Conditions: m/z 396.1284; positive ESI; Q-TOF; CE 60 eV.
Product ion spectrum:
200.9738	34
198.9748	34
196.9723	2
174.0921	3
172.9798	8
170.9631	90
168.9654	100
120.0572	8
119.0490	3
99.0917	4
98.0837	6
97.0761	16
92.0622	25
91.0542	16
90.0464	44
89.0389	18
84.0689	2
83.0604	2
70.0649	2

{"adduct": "[M+H]+", "precursor_ion": "C18H27BrN3O2+", "diagnostic_ions": "91.0542 = benzyl/tropylium", "formula": "C18H26BrN3O2", "groups": "amide; methoxy; tertiary amine; benzene ring; piperazine; pyrrolidine; aryl bromide", "smiles": "COc1ccc(Br)cc1CN1CCN(CC(=O)N2CCCC2)CC1"}
